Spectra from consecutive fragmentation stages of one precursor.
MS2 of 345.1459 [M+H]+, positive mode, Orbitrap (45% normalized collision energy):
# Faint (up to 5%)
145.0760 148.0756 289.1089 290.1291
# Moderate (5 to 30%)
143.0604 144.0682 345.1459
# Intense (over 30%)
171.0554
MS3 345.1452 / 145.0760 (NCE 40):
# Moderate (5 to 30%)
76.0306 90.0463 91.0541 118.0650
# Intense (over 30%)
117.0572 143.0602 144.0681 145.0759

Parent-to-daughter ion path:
C19H17N6O+, minus C10H8N4O gives C9H9N2+
Molecular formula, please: C19H16N6O. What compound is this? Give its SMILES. Cc1nc(-c2cccc(NC(=O)c3ccc(-n4ccnc4)cc3)c2)n[nH]1.
